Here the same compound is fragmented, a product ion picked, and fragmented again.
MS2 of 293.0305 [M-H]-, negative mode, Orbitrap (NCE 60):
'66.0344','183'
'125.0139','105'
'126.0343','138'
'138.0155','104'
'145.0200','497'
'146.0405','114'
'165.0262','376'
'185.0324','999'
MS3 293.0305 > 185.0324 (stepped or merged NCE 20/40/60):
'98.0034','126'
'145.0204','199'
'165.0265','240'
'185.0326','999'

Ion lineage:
C11H9ClF3N2O2- -(C3H5ClO2)-> C8H4F3N2-
formula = C11H10ClF3N2O2
name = 1-[3-chloro-5-(trifluoromethyl)pyridin-2-yl]-pyrrolidine-2-carboxylic acid
smiles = O=C(O)C1CCCN1c1ncc(C(F)(F)F)cc1Cl
